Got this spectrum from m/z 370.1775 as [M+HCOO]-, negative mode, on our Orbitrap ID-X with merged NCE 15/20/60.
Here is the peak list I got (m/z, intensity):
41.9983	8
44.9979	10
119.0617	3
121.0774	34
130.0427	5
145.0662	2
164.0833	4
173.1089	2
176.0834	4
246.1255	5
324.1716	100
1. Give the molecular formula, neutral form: C19H23N3O2
2. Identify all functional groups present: amide; alcohol; benzene ring; pyrazole
3. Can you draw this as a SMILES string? O=C(NCC1(C(O)c2ccccc2)CC1)c1n[nH]c2c1CCCC2
